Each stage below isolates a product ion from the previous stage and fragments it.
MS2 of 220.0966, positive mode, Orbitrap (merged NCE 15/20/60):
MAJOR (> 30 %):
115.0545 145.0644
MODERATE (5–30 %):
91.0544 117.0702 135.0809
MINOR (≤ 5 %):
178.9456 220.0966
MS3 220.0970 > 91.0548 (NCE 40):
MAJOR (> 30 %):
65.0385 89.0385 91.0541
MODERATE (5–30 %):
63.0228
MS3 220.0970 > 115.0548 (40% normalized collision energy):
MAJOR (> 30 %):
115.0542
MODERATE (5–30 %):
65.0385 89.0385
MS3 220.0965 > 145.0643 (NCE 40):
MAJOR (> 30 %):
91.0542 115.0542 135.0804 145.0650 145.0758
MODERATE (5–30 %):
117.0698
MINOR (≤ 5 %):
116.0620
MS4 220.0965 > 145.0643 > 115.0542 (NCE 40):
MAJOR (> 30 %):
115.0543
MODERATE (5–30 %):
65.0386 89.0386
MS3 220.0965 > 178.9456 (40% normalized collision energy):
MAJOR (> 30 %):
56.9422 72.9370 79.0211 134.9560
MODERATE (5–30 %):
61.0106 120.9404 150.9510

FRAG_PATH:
C12H14NO3+ -(C5H7NO3)-> C7H7+
C12H14NO3+ -(C3H7NO3)-> C9H7+
C12H14NO3+ -(C2H5NO2)-> C10H9O+ -(CH2O)-> C9H7+
1. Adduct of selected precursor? [M+H]+
2. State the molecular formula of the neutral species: C12H13NO3
3. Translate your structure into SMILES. C(=O)(NCC(=O)O)c1ccc2c(c1)CCC2
4. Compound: 2-(2,3-dihydro-1H-inden-5-ylformamido)acetic acid
